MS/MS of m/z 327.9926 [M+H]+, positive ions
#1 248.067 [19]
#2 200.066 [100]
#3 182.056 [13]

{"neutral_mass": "326.9855", "formula": "C11H10BrN3O4", "fragments": "248.067 C11H10N3O4+, 182.056 C7H8N3O3+", "rdbe": "8", "smiles": "Cn1c(NC(=O)c2ccc(Br)o2)cc(=O)n(C)c1=O", "instrument": "Orbitrap ID-X", "collision_energy": "NCE 20"}
